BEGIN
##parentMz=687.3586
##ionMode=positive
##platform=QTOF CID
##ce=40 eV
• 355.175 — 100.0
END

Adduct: [2M+Na]+
Neutral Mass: 332.1848
Formula: C17H24N4O3
Precursor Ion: C34H48N8NaO6+
Fragments: 355.175 C17H24N4NaO3+
